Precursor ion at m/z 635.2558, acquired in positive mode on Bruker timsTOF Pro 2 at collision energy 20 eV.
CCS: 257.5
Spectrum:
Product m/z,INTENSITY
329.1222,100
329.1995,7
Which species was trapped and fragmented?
[2M+Na]+
Q: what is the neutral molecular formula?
C14H18N4O4
